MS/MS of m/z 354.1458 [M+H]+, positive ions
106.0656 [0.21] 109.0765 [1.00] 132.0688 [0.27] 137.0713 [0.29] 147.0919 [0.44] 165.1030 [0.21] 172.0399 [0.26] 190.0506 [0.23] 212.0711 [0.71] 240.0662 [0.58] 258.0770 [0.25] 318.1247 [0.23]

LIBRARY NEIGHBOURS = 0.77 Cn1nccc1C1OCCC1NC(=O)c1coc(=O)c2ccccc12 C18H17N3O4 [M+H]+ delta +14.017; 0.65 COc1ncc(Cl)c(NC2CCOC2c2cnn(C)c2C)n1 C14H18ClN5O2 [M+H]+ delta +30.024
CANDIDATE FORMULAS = C13H24ClF4NO3 (+1.2 ppm), C8H22ClF2N7O4 (-1.3 ppm), C22H18F3N (-1.7 ppm), C19H19N3O4 (+2.7 ppm), C16H23N3O4S (-6.8 ppm); 64 CHNOPSFCl formulas within 10 ppm
FORMULA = C19H19N3O4
SMILES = n1(C)cc(C2OCCC2NC(=O)c2coc(=O)c3ccccc23)c(C)n1
INSTRUMENT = Bruker timsTOF Pro 2
COLLISION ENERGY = 40 eV
CCS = 181.6
